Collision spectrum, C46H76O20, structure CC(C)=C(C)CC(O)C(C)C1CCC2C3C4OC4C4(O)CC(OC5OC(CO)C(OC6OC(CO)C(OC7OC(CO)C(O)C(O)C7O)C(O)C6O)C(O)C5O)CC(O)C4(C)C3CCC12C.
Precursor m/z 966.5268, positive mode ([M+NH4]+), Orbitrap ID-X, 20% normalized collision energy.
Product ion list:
113.096  65; 275.149  68; 325.217  37; 343.227  38; 373.290  50; 391.300  72; 409.311  100; 427.321  89; 445.332  38; 553.353  34; 571.363  50; 589.375  31
